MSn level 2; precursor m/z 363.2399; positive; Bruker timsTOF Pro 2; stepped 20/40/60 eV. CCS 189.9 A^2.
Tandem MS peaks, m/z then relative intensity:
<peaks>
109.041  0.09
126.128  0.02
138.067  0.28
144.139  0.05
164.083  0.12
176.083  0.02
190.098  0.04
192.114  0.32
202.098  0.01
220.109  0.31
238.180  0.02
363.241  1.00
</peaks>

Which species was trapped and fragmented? [M+H]+
Neutral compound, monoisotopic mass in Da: 362.2318
Precursor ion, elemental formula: C19H31N4O3+
Key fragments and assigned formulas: 220.109 C11H14N3O2+, 192.114 C10H14N3O+, 164.083 C8H10N3O+, 138.067 C6H8N3O+, 109.041 C5H5N2O+
Composition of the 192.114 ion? C10H14N3O+
Which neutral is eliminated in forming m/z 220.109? C8H17NO
MolecularFormula: C19H30N4O3
Unsaturation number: 7
Groups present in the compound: amide, alcohol, methoxy, aniline nitrogen, piperidine, pyrrolidine, pyrimidine
Suggested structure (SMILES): CCCC1(CO)CCN(C(=O)C2CCN(c3nccc(OC)n3)CC2)C1
